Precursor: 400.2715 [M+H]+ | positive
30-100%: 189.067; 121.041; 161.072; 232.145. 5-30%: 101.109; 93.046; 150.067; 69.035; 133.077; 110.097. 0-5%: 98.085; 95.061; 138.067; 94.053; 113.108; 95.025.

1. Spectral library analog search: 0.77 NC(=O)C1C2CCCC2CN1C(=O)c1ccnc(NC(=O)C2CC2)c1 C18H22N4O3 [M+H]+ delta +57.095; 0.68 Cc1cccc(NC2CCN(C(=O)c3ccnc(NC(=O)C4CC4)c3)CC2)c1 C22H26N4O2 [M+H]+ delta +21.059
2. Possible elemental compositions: C22H33N5O2 (+2.0 ppm), C21H38ClN3O2 (-2.6 ppm), C22H41NOS2 (+3.2 ppm), C17H31F2N9 (-7.1 ppm); 32 CHNOPSFCl formulas within 10 ppm
3. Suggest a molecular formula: C22H33N5O2
4. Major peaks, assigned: 232.145 C13H18N3O+, 189.067 C10H9N2O2+, 161.072 C9H9N2O+, 150.067 C7H8N3O+, 121.041 C6H5N2O+, 101.109 C5H13N2+, 93.046 C5H5N2+, 69.035 C4H5O+
5. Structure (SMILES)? CN1CCN(CC2(C)CCN(C(=O)c3ccnc(NC(=O)C4CC4)c3)CC2)CC1
6. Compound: N-(4-{4-methyl-4-[(4-methylpiperazin-1-yl)methyl]piperidine-1-carbonyl}pyridin-2-yl)cyclopropanecarboxamide
7. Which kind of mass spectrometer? Bruker timsTOF Pro 2
8. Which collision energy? 60 eV
9. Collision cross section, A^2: 193.8
